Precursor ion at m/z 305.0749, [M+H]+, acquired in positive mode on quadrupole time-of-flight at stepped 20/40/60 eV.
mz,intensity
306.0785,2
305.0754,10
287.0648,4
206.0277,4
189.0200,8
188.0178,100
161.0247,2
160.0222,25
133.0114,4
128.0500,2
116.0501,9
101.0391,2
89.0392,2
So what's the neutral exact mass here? 304.0670. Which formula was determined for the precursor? C18H13N2OS+. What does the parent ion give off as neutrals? H2O (water) to 287.0648. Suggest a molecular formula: C18H12N2OS. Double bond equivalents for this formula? 14. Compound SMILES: c1(-c2nc(C(=O)Nc3cccc(C#C)c3)cs2)ccccc1.
